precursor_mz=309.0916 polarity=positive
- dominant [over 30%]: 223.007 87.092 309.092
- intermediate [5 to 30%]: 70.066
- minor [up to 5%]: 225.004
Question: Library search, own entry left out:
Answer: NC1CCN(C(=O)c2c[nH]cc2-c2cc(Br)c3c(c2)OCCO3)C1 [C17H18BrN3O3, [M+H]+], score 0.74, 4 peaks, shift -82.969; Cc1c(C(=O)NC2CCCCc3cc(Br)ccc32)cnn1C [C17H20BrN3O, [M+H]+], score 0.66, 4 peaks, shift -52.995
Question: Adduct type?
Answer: [M+H]+
Question: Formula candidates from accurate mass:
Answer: C14H14ClFN4O (+1.0 ppm), C13H14FN4O2P (+1.6 ppm), C12H19ClFN2O2P (-4.4 ppm), C11H17F5O2S (-8.5 ppm); 67 CHNOPSFCl formulas within 10 ppm
Question: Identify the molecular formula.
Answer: C14H14ClFN4O
Question: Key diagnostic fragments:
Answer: 70.066 = pyrrolinium (proline/pyrrolidine immonium)
Question: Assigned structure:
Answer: NC1CCN(C(=O)c2c[nH]nc2-c2ccc(F)c(Cl)c2)C1
Question: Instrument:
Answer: Bruker timsTOF Pro 2
Question: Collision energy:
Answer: 20 eV
Question: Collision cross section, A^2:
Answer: 169.5
